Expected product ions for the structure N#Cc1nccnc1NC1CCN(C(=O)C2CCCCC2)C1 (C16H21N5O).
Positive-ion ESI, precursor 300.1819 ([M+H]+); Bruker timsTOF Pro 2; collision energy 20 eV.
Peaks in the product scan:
190.1097(999) "C9H12N5+"
83.0865(470) "C6H11+"
300.1823(372) "C16H22N5O+"
111.0812(71) "C7H11O+"
173.0829(24) "C9H9N4+"
